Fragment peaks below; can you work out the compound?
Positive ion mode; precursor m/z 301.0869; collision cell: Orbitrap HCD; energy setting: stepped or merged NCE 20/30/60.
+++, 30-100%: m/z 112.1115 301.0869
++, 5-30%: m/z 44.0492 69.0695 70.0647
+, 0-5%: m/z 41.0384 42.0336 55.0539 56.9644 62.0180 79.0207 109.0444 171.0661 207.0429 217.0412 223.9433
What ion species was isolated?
[M+H]+
Determine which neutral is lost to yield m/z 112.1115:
C7H5Cl2NO
Predicted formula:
C14H18Cl2N2O
Deduced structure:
CC1CCN(CC(=O)Nc2cc(Cl)ccc2Cl)CC1
